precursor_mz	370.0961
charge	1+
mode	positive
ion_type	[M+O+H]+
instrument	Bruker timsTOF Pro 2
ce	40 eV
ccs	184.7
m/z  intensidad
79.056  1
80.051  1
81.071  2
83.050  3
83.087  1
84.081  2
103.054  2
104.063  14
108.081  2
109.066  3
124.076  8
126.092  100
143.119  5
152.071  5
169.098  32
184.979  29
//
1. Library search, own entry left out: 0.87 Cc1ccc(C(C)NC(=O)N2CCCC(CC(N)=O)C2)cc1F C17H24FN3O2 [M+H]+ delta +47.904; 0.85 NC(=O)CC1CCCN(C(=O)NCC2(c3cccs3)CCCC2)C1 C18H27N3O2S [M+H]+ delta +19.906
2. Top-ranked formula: C18H21Cl2NO2
3. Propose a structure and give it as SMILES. CC1(C)C(C=C(Cl)c2ccc(Cl)cc2)C1C(=O)N1CCC(O)C1
